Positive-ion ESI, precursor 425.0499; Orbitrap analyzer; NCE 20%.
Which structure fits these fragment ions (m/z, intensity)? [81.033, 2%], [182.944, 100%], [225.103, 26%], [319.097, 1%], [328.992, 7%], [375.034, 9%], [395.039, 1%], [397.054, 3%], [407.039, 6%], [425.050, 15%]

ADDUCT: [M+H]+
NEUTRAL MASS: 424.0423
PRECURSOR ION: C21H18BrN2O3+
FRAGMENTS: 407.039 C21H16BrN2O2+, 397.054 C20H18BrN2O2+, 328.992 C15H10BrN2O2+, 225.103 C14H13N2O+, 182.944 C7H4BrO+
NEUTRAL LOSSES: H2O (water) to 407.039; CO (carbon monoxide) to 397.054
FORMULA: C21H17BrN2O3
RDBE: 14
GROUPS: amide; benzene ring; furan; aryl bromide
SMILES: O=C(Nc1ccc2c(c1)N(C(=O)c1ccco1)CCC2)c1ccccc1Br
